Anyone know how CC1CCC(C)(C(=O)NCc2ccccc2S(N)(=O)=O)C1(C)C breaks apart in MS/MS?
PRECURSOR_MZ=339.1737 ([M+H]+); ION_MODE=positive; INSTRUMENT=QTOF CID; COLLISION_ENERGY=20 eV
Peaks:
mz = np.array([69.0703,83.0859,125.1335,153.1284,170.0275,187.0543,322.1474,339.1743])
intensity = np.array([6,5,100,3,2,9,2,28])
